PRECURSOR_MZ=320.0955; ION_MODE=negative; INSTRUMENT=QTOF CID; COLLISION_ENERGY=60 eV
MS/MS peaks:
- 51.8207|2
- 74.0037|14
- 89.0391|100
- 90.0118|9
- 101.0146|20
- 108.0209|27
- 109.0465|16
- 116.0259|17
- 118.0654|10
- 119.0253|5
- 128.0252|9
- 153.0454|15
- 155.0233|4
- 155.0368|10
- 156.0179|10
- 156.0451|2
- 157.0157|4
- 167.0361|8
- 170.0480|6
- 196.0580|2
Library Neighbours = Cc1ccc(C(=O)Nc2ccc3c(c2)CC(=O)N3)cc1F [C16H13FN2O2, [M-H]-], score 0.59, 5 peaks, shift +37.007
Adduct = [M-H]-
Formula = C17H12FN5O
Precursor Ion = C17H11FN5O-
Smiles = Cc1ccc(C(=O)Nc2cnn(-c3ncccc3C#N)c2)c(F)c1
